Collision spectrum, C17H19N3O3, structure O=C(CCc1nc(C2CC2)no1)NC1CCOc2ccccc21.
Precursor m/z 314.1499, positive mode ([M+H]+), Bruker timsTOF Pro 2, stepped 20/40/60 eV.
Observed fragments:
above 30% of base peak	133.0643,105.0714
5-30%	72.0438,77.0376
